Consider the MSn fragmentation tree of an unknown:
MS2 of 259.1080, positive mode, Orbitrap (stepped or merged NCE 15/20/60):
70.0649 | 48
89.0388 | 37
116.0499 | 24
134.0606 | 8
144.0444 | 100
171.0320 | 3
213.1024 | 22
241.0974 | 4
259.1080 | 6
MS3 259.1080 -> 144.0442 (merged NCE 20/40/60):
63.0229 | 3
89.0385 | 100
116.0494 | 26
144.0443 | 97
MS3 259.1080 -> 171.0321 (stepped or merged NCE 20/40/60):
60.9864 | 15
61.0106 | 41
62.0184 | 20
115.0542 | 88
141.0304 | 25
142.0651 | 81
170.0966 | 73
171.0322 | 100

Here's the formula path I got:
C14H15N2O3+ -(C5H9NO2)-> C9H6NO+
Q: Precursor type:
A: [M+H]+
Q: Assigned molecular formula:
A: C14H14N2O3
Q: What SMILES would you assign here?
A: C1(NC(=O)c2cc3ccccc3[nH]2)(C(=O)O)CCC1
